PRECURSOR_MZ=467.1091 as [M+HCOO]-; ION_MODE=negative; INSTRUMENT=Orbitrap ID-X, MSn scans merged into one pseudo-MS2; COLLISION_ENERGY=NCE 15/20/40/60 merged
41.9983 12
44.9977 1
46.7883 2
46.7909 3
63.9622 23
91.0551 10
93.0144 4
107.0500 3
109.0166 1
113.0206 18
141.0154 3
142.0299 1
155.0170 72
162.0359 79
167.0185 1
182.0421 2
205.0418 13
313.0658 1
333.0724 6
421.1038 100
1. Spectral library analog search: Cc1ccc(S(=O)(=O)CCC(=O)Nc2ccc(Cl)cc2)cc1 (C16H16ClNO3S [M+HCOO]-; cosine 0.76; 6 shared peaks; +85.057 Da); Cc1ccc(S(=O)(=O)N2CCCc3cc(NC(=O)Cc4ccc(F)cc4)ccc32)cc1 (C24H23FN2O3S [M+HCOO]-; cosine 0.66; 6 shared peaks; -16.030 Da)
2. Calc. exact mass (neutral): 422.1112
3. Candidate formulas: C20H20F2N2O4S (-0.7 ppm), C13H17F3N8O3S (+3.0 ppm), C11H28ClN6O3PS2 (+4.4 ppm); 128 CHNOPSFCl formulas within 5 ppm
4. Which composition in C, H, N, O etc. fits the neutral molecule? C20H20F2N2O4S
5. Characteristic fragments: 41.9983 = cyanate
6. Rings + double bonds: 11
7. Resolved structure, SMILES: Cc1ccc(S(=O)(=O)CCCN2C(=O)NC(C)(c3ccc(F)cc3F)C2=O)cc1
